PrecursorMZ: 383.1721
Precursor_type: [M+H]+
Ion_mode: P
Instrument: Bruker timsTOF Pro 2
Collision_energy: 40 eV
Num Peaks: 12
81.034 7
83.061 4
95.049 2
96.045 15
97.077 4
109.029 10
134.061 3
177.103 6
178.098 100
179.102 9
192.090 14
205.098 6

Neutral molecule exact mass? 382.1641
Major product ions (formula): 205.098 C11H13N2O2+, 192.090 C10H12N2O2+, 178.098 C9H12N3O+, 177.103 C10H13N2O+, 109.029 C6H5O2+, 96.045 C5H6NO+, 83.061 C4H7N2+, 81.034 C5H5O+
Give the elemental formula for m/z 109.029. C6H5O2+
What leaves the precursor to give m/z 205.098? C9H10N2O2
Molecular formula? C20H22N4O4
Count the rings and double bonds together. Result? 12
SMILES: Cc1cc(CN2CCN(C(=O)c3ccc(Cn4ccccc4=O)o3)CC2)on1
